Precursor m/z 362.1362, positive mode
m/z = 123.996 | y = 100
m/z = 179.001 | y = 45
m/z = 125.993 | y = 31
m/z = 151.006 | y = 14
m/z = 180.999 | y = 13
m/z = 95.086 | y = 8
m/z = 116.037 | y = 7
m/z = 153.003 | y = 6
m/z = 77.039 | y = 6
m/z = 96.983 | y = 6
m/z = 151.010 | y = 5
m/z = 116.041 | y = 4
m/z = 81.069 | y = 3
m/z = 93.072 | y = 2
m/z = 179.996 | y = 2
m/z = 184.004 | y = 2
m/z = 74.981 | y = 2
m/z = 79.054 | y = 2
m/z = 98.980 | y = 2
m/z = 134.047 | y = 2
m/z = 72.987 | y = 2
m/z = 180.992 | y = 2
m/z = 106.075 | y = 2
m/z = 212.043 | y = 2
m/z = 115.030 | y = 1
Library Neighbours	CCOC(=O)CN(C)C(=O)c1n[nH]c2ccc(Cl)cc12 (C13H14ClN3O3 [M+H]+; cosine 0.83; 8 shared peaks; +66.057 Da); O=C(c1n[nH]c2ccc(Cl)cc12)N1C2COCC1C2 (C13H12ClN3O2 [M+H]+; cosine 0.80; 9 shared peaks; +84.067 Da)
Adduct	[M+H]+
Candidate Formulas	C23H17F2NO (+3.1 ppm), C9H21ClFN7O5 (+3.5 ppm), C17H20ClN5O2 (-4.5 ppm), C14H20F5NO4 (-6.4 ppm), C11H20N7O5P (+7.1 ppm); 83 CHNOPSFCl formulas within 10 ppm
Formula	C17H20ClN5O2
Smiles	O=C(NCC1CCC2(CCCC2)O1)c1ccc(-n2cnnn2)cc1Cl
Instrument	Bruker timsTOF Pro 2
Collision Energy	60 eV
Ccs	189.7
